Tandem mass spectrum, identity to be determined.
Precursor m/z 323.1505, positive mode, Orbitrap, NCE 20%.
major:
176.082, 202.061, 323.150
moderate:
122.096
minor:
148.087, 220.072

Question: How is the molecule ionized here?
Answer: [M+H]+
Question: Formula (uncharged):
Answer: C18H18N4O2
Question: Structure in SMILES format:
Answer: Cc1cccc(NC(=O)Nc2c(C)nc3ccccn3c2=O)c1C
